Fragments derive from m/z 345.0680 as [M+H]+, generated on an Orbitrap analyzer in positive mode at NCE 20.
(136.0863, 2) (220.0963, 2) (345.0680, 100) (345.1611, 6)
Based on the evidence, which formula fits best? C15H13ClN6S. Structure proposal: CC(C)c1cc(-c2nnc3sc(-c4ccccc4Cl)nn23)n[nH]1.
